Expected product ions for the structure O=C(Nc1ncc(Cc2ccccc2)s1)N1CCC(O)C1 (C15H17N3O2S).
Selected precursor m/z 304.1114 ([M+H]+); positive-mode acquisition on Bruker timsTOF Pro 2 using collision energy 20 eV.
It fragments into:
88.076  28 <C4H10NO+>, 114.056  8 <C5H8NO2+>, 191.065  5 <C10H11N2S+>, 217.044  84 <C11H9N2OS+>, 304.112  100 <C15H18N3O2S+>
